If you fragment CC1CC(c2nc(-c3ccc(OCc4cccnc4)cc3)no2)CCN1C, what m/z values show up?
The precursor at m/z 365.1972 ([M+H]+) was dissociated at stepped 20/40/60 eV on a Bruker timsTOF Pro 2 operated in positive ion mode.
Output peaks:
strong: [140.1075 / 365.1977]
medium: [83.0858 / 98.0965 / 112.1126]
weak: [93.0574 / 98.0607]
CCS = 198.4
